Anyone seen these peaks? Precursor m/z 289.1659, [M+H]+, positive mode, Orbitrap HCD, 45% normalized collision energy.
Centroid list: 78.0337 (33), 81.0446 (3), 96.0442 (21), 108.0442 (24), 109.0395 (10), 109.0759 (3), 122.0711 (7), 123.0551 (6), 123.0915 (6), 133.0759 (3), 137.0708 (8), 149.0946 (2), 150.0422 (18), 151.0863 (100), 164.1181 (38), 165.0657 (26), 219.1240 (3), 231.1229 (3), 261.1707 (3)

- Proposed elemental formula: C15H20N4O2
- Which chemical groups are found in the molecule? amide, methoxy, pyridine, pyrazole
- Propose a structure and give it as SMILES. COc1cccnc1N(C)C(=O)c1cc(C(C)C)nn1C
